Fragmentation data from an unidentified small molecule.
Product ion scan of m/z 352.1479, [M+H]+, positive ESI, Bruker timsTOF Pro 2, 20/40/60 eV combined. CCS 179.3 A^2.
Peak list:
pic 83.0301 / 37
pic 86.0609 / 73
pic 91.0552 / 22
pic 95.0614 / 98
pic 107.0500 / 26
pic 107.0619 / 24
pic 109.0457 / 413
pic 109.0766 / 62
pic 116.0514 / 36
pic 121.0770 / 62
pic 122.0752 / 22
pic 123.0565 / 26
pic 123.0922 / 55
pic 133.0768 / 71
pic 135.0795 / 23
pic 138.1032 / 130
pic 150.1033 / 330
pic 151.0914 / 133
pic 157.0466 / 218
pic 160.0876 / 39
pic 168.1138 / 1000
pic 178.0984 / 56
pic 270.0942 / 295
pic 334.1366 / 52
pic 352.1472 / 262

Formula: C17H19F2N3O3
Smiles: c1(CC(=O)NC2CCOC2c2cnn(C)c2)ccccc1OC(F)F
